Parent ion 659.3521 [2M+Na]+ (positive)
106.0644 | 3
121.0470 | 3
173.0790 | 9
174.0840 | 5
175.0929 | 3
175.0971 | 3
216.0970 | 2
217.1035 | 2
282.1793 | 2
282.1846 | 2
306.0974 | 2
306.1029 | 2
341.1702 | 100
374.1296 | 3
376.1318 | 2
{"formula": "C15H22N6O2", "fragments": "341.1702 C15H22N6NaO2+", "smiles": "Cc1nn(C)c(C)c1OCC(=O)N1CCCCC1c1nc[nH]n1", "instrument": "Bruker timsTOF Pro 2", "collision_energy": "20/40/60 eV combined", "ccs": "240.4"}
